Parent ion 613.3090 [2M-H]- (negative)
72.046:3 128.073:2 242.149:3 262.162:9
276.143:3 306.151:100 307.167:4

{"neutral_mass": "307.1584", "formula": "C17H22FNO3", "fragments": "306.151 C17H21FNO3-; 262.162 C16H21FNO-; 72.046 C3H6NO-", "groups": "carboxylic acid; amide; benzene ring; pyrrolidine; aryl fluoride", "smiles": "CC(CCc1ccccc1F)C(=O)N1CCC(C)(C(=O)O)C1", "instrument": "Bruker timsTOF Pro 2", "collision_energy": "20/40/60 eV combined", "ccs": "242.1"}
